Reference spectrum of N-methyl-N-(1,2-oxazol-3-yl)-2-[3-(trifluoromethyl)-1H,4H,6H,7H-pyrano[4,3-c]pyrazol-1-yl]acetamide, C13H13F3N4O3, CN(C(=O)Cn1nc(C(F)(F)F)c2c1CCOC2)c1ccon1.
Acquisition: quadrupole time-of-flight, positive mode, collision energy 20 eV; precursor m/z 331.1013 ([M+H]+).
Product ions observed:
82.0297 5
99.0559 9 C4H7N2O+
111.0560 14
139.0509 52
175.0487 3 C7H6F3N2+
187.0488 3 C8H6F3N2+
205.0591 39 C8H8F3N2O+
301.0913 14 C12H12F3N4O2+
313.0915 4 C13H12F3N4O2+
331.1019 100 C13H14F3N4O3+
CCS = 164.1
